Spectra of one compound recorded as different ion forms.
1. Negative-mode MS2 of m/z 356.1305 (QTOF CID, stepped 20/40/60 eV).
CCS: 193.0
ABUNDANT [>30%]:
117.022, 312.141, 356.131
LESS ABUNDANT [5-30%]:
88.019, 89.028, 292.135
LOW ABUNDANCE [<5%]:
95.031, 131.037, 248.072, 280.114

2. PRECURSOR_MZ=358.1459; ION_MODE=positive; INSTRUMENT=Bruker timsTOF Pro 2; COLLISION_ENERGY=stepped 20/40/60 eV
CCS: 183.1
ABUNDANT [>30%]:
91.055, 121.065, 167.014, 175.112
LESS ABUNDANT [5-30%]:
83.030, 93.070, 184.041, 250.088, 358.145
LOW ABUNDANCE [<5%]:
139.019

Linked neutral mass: 357.1378 from 356.1305 as [M-H]-, 357.1386 from 358.1459 as [M+H]+
Question: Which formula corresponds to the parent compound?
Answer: C20H20FNO4
Question: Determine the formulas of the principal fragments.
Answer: from the [M+H]+ precursor, 250.088 C13H13FNO3+, 175.112 C12H15O+, 167.014 C8H4FO3+, 121.065 C8H9O+, 91.055 C7H7+
Question: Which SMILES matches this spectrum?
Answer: COc1ccccc1C1(CNC(=O)c2ccc(C(=O)O)cc2F)CCC1
Question: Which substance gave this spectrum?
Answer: 3-fluoro-4-({[1-(2-methoxyphenyl)cyclobutyl]methyl}carbamoyl)benzoic acid
